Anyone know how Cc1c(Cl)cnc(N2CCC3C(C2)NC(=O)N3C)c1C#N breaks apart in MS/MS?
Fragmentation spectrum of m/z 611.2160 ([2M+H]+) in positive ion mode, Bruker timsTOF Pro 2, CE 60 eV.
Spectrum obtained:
127.087,5% C6H11N2O+
139.086,4% C7H11N2O+
180.031,7% C8H7ClN3+
208.063,10% C10H11ClN3+
232.064,82% C12H11ClN3+
261.090,4% C13H14ClN4+
306.112,100% C14H17ClN5O+
CCS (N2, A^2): 218.1
